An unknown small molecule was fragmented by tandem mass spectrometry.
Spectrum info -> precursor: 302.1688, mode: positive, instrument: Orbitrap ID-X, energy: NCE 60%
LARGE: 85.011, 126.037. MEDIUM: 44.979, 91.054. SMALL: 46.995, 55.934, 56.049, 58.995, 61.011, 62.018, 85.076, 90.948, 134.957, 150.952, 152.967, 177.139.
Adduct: [M+H]+
Precursor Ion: C17H24N3S+
Fragments: 126.037 C6H8NS+; 91.054 C7H7+
Formula: C17H23N3S
Smiles: Cc1nc(C)c(CN2CCN(Cc3ccccc3)CC2)s1
